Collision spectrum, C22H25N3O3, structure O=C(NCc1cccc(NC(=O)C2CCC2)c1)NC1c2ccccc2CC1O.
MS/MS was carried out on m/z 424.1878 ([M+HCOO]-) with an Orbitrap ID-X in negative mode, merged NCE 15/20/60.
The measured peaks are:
m/z (Th)  RA        label
378.181   100       C22H24N3O3-
229.097   32        C13H13N2O2-
360.170   28        C22H22N3O2-
44.998    25
147.055   15        C8H7N2O-
130.065   12        C9H8N-
41.998    12        CNO-
148.076   7         C9H10NO-
203.118   4         C12H15N2O-
175.086   3         C10H11N2O-
201.065   3         C11H9N2O2-
119.060   3         C7H7N2-
